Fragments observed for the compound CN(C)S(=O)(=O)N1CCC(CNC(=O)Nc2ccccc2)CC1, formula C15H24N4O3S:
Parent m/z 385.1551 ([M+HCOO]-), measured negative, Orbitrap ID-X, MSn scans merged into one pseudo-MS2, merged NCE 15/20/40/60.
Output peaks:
m/z, I(rel)
44.9977, 458
92.0503, 999
339.1491, 606
385.1544, 100
